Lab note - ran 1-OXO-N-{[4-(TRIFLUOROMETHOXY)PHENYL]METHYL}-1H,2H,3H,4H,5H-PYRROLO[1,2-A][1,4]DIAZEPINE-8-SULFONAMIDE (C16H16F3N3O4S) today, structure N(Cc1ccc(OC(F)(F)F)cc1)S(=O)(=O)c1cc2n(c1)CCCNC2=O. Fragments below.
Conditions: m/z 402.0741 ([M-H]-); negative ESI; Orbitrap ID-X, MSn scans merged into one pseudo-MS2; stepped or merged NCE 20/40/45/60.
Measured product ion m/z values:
mass,height
41.9984,41
64.9698,11
66.0348,26
84.9902,13
121.0408,10
149.0719,100
213.0337,55
402.0742,76
